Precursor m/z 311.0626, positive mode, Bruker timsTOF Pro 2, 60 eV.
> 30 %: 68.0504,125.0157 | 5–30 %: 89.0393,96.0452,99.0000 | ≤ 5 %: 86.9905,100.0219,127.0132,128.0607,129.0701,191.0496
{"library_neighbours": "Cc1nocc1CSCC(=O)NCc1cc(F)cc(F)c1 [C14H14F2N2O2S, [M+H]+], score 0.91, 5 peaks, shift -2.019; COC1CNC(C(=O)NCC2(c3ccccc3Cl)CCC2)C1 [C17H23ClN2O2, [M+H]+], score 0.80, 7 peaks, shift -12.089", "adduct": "[M+H]+", "candidate_formulas": "C9H12F2N4O4S (+1.9 ppm), C14H15ClN2O2S (+3.4 ppm), C17H11FN2OS (-7.4 ppm), C15H10N4O2S (+9.3 ppm); 85 CHNOPSFCl formulas within 10 ppm", "formula": "C14H15ClN2O2S", "fragments": "125.0157 C7H6Cl+; 96.0452 C5H6NO+; 89.0393 C7H5+; 68.0504 C4H6N+", "smiles": "Cc1nocc1CSCC(=O)NCc1cccc(Cl)c1"}
